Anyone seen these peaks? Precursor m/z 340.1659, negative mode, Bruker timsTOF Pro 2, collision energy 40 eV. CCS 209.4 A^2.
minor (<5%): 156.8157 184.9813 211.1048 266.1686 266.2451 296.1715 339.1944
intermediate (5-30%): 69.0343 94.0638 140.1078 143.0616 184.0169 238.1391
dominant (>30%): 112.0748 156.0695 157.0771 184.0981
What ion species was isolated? [M-H]-. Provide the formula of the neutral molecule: C19H23N3O3. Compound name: 2-{5-[(3-phenyl-1H-pyrazol-5-yl)methyl]-8-oxa-5-azaspiro[3.5]nonan-7-yl}acetic acid. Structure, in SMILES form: C1CCC12COC(CC(=O)O)CN2Cc1cc(-c2ccccc2)n[nH]1.
